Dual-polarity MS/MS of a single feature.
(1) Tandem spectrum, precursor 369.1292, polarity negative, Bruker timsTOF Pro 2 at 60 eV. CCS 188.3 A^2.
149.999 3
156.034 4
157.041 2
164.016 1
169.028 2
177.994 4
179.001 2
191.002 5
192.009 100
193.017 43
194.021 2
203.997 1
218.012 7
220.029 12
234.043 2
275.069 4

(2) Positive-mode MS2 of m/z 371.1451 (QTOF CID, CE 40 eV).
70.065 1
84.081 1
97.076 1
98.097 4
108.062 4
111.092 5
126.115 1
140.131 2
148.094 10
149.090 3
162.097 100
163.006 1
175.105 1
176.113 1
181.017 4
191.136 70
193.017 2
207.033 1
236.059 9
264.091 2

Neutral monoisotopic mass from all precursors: 370.1365 from 369.1292 as [M-H]-, 370.1378 from 371.1451 as [M+H]+.
Candidate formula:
C17H21ClF2N4O
Which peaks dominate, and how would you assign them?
from the [M-H]- precursor, 220.029 C10H7ClN3O-, 218.012 C10H5ClN3O-, 193.017 C9H6ClN2O-, 192.009 C9H5ClN2O-, 191.002 C9H4ClN2O-
Candidate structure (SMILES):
N1(CC(F)F)CCN(Cc2nc3ccc(Cl)cc3c(=O)[nH]2)CC1CC
Compound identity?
6-chloro-2-{[4-(2,2-difluoroethyl)-3-ethylpiperazin-1-yl]methyl}-3,4-dihydroquinazolin-4-one
